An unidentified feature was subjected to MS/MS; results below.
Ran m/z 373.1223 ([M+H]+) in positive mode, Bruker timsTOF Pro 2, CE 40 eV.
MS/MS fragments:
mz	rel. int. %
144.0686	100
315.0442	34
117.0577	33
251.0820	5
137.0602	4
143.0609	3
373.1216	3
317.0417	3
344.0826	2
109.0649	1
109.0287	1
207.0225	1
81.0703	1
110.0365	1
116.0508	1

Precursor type [M+H]+; M(neutral) = 373.1223 - 1.0073 = 372.1150 Da.
129 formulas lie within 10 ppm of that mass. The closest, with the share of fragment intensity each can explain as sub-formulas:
C12H20N8O2S2 -0.1 ppm, 99%
C11H22ClFN6O3S +1.0 ppm, 97%
C17H14F2N6O2 +1.1 ppm, 99%
C10H22FN6O4PS +1.4 ppm, 99%
C19H20N2O4S +1.7 ppm, 99%
Fragment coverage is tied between C19H20N2O4S and C12H20N8O2S2; the assignment is C19H20N2O4S (+1.7 ppm, RDBE 11).
Fragment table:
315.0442 C15H11N2O4S+, loss of C4H10
144.0686 C9H8N2+, loss of C10H13O4S
143.0609 C9H7N2+, loss of C10H14O4S
137.0602 C8H9O2+, loss of C11H12N2O2S
Each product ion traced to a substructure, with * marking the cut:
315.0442 *Oc1ccc(O*)c(S(=O)(=O)Nc2cnc3ccccc3c2)c1
144.0686 *Nc1cnc2ccccc2c1
143.0609 *Nc1cnc2ccccc2c1
Identified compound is 2,5-diethoxy-N-(quinolin-3-yl)benzene-1-sulfonamide; C19H20N2O4S; CCOc1ccc(OCC)c(S(=O)(=O)Nc2cnc3ccccc3c2)c1
